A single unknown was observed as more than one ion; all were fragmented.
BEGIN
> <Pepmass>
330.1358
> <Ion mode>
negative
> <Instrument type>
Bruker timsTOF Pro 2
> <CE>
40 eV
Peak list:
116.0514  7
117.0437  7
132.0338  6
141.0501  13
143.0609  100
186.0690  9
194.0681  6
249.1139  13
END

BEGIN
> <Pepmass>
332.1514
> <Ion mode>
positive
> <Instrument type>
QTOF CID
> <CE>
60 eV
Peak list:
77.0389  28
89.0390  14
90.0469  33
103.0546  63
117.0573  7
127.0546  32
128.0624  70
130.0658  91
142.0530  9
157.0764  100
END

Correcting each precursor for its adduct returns 331.1431 from 330.1358 as [M-H]-; 331.1441 from 332.1514 as [M+H]+.
{"formula": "C19H17N5O", "fragments": "from the [M-H]- precursor, 249.1139 C15H13N4-, 186.0690 C10H8N3O-, 143.0609 C9H7N2-", "smiles": "C#CCNC(=O)c1ccc(NCc2ccc(-n3cccn3)cc2)nc1"}
